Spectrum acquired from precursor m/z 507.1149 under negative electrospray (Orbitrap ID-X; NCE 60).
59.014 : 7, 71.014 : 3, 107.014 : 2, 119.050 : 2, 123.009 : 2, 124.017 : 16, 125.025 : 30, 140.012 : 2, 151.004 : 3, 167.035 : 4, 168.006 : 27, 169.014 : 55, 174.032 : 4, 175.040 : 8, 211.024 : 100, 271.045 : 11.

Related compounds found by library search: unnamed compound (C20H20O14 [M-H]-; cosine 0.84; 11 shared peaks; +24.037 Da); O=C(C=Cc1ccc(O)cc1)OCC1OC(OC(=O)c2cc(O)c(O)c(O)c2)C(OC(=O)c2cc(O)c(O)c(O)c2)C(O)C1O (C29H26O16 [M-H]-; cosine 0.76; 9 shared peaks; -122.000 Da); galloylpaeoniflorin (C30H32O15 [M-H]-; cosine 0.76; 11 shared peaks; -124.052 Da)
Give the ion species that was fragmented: [M-H]-
Formula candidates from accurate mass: C23H24O13 (+1.0 ppm), C34H21O3P (-1.3 ppm), C24H26ClFN2O5S (-2.6 ppm), C26H28ClF2O2PS (+3.5 ppm), C18H32ClF2N2O4PS2 (+4.7 ppm); 268 CHNOPSFCl formulas within 5 ppm
Formula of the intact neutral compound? C23H24O13
What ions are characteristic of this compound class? 169.014 = gallate; 59.014 = acetate or sugar cross-ring ion
Predicted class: Benzene and substituted derivatives / Benzoic acids and derivatives
Putative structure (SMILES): O=C(OCC1OC(OC2CCC(=O)c3c(O)ccc(O)c32)C(O)C(O)C1O)c1cc(O)c(O)c(O)c1
